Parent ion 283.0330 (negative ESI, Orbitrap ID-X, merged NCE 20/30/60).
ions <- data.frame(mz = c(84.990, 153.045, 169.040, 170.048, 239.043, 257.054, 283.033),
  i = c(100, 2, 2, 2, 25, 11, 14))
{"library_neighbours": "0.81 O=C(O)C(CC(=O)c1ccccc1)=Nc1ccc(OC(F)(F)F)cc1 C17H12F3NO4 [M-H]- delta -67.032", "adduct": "[M-H]-", "formula": "C12H7F3N2O3", "fragments": "239.043 C11H6F3N2O-; 84.990 CF3O-", "neutral_losses": "CO2 (carbon dioxide) to 239.043", "smiles": "O=C(O)c1cncc(-c2ccc(OC(F)(F)F)cc2)n1"}
